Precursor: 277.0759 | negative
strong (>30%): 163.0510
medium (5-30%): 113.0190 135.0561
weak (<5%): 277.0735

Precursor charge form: [M-H]-. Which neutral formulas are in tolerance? C9H12F2N4O4 (+1.9 ppm), C12H14N4O2S (-2.1 ppm), C11H18O6S (+2.8 ppm), C7H17F2N2O5P (-4.1 ppm), C9H15ClF4N2O (+8.2 ppm); 37 CHNOPSFCl formulas within 10 ppm. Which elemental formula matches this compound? C12H14N4O2S. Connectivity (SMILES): Cc1nc(C)c(CC(=O)Nc2ncc(C)s2)c(=O)[nH]1. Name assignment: 2-(2,4-dimethyl-6-oxo-1,6-dihydropyrimidin-5-yl)-N-(5-methyl-1,3-thiazol-2-yl)acetamide. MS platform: Bruker timsTOF Pro 2. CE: 20/40/60 eV combined. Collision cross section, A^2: 165.6.
